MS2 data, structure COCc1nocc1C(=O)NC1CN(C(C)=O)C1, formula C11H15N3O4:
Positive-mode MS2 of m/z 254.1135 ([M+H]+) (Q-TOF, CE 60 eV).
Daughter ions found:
79.029=33 C4H3N2+
80.013=30 C4H2NO+
81.045=225 C4H5N2+
82.029=999 C4H4NO+
93.009=53 C4HN2O+
93.993=362 C4NO2+
109.040=62 C5H5N2O+
110.024=147 C5H4NO2+
